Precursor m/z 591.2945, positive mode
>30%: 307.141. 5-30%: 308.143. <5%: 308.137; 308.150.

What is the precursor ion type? [2M+Na]+
How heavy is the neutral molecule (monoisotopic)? 284.1525
Which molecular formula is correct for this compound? C17H20N2O2
Which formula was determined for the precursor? C34H40N4NaO4+
Formula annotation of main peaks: 307.141 C17H20N2NaO2+
Instrument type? Bruker timsTOF Pro 2
Collision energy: 20 eV
CCS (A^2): 233.1
